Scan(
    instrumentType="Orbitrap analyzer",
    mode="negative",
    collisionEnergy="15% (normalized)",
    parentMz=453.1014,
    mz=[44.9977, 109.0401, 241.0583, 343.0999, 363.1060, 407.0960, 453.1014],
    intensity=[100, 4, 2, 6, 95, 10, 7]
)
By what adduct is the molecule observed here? [M+HCOO]-
Monoisotopic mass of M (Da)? 408.1045
Elemental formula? C18H15F3N4O4
Losses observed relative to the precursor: CH2O2 (formic acid from the adduct) to 407.0960
Elucidated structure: C(Nc1ccon1)C1CN(c2cc(F)c(N3C=CC(=O)CC3)c(F)c2F)C(=O)O1
What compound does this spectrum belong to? Contezolid
